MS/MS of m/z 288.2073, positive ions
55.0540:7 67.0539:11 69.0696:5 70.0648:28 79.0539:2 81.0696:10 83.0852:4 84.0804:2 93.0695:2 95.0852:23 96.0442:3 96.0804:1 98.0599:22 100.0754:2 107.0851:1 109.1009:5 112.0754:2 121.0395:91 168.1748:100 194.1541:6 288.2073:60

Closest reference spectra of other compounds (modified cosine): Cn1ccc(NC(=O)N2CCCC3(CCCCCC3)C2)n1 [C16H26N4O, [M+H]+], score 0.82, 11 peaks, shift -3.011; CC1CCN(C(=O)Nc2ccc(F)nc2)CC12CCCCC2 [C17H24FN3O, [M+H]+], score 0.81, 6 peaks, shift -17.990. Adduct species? [M+H]+. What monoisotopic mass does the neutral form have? 287.1998. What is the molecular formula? C17H25N3O. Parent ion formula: C17H26N3O+. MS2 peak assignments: 168.1748 C11H22N+; 121.0395 C6H5N2O+; 98.0599 C5H8NO+; 95.0852 C7H11+; 70.0648 C4H8N+. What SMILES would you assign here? O=C(Nc1ccncc1)N1CCCC1CC1CCCCC1. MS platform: Orbitrap ID-X. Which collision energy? merged NCE 20/30/60.
